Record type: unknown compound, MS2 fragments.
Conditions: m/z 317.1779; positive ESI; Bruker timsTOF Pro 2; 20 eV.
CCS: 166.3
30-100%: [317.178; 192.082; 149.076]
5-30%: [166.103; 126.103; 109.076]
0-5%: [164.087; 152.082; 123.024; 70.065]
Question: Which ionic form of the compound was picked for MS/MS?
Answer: [M+H]+
Question: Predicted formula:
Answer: C17H21FN4O
Question: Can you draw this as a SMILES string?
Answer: Cn1cc(CCNC(=O)N2CCCC2c2ccc(F)cc2)cn1
